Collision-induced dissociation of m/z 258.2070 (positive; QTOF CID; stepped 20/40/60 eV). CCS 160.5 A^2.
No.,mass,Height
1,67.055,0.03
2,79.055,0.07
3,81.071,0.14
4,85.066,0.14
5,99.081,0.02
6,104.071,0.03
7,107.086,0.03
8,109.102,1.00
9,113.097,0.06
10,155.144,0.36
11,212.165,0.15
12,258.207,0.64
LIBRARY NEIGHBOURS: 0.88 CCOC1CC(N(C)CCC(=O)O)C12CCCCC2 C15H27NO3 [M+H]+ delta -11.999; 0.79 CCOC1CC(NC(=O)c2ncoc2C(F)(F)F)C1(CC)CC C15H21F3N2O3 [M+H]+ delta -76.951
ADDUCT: [M+H]+
CANDIDATE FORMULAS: C14H27NO3 (+2.4 ppm), C12H24FN5 (-7.2 ppm)
FORMULA: C14H27NO3
FRAGMENTS: 212.165 C12H22NO2+; 155.144 C10H19O+; 109.102 C8H13+; 85.066 C5H9O+; 81.071 C6H9+
NAME: 3-[(3-ethoxy-2,2-diethylcyclobutyl)(methyl)amino]propanoic acid
SMILES: CCOC1CC(N(C)CCC(=O)O)C1(CC)CC
